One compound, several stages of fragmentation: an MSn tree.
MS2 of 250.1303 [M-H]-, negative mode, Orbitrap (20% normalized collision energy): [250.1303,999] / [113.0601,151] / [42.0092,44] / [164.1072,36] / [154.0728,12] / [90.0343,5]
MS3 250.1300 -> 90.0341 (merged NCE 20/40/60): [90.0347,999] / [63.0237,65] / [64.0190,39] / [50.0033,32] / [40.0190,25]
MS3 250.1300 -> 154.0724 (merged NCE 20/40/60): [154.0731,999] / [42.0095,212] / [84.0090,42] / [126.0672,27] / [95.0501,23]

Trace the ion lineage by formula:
C11H16N5O2- -(C5H12N4O2)-> C6H4N-
C11H16N5O2- -(C6H8O)-> C5H8N5O-
Question: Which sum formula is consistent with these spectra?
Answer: C11H17N5O2
Question: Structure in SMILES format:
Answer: CC1(C)CC1C(=O)N1CCOC(c2nn[nH]n2)C1
